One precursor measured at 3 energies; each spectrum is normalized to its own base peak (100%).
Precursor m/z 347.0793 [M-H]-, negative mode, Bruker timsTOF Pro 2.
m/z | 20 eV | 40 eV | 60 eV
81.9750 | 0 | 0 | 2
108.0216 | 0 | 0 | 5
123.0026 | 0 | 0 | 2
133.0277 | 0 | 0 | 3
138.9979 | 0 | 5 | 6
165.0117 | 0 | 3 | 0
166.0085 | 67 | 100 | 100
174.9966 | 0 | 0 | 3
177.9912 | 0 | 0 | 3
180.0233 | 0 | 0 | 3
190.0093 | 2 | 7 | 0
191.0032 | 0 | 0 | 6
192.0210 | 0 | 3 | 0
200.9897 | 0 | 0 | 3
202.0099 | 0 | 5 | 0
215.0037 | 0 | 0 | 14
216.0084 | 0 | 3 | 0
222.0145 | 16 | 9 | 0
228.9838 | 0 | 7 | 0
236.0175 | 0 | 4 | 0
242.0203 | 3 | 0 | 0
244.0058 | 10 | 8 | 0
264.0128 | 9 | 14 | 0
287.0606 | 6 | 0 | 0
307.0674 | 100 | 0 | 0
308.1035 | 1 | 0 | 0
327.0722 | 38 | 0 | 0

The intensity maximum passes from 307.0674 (C13H12FN4O2S-) at low energy to 166.0085 (C6H4N3OS-) at high energy.
1. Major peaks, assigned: 327.0722 C13H13F2N4O2S-; 307.0674 C13H12FN4O2S-; 215.0037 C9H3N4OS-; 166.0085 C6H4N3OS-
2. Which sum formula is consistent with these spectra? C13H15F3N4O2S
3. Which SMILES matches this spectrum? Cc1nsc2ncn(CC(=O)N(CC(F)(F)F)C(C)C)c(=O)c12
